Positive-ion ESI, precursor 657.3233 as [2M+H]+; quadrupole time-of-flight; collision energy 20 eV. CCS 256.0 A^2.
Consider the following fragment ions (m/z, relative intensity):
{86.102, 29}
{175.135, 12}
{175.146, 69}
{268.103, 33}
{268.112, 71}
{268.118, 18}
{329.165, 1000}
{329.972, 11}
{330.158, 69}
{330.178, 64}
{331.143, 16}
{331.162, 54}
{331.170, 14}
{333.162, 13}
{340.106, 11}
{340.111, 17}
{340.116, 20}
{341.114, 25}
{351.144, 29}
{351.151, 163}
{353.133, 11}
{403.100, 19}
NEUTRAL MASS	328.1569
FORMULA	C14H24N4O3S
GROUPS	amide; alcohol; urea; thiazole
SMILES	Cc1nc(NC(=O)NC(CC(C)C)C(=O)NCCO)sc1C
